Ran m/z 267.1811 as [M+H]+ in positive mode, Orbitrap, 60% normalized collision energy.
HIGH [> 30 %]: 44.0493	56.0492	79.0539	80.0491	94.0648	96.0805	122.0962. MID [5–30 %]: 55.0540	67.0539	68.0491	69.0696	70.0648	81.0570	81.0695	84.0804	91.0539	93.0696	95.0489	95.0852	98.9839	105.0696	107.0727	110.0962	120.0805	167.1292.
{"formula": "C13H22N4O2", "smiles": "CC(C)(C)OC(=O)N1CCCCC(c2cn[nH]n2)C1"}
